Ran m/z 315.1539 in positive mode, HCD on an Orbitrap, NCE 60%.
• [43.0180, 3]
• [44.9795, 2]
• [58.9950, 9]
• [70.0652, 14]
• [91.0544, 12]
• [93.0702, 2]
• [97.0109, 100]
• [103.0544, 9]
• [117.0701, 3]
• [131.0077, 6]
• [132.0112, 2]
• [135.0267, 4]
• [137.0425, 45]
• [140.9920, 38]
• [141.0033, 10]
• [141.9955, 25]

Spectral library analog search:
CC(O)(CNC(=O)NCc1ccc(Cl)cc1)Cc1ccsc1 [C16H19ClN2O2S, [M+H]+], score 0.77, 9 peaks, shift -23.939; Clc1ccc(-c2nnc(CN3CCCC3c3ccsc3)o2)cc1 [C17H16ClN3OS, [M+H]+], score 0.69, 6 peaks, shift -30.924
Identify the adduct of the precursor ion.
[M+H-H2O]+
Suggest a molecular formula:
C18H24N2O2S
Identify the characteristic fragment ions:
91.0544 = benzyl/tropylium
Resolved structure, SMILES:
CC(O)(CNC(=O)NCCCc1ccccc1)Cc1ccsc1
